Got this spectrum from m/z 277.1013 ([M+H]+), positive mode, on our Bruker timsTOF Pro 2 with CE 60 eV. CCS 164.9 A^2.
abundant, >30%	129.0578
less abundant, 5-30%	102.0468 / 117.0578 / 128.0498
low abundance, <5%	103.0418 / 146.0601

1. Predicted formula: C14H16N2O2S
2. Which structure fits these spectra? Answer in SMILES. CC1CC(NS(=O)(=O)c2cccc3ccncc23)C1
